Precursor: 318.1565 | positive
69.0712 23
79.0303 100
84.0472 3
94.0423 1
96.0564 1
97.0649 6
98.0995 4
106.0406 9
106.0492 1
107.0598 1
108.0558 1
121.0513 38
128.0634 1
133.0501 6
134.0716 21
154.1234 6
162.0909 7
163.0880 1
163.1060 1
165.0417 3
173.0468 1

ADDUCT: [M+H]+
NEUTRAL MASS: 317.1488
FORMULA: C15H19N5O3
SMILES: C1CCC(C(=O)NCCCn2c(-c3ncccn3)noc2=O)C1
INSTRUMENT: Bruker timsTOF Pro 2
COLLISION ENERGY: 60 eV
CCS: 175.6
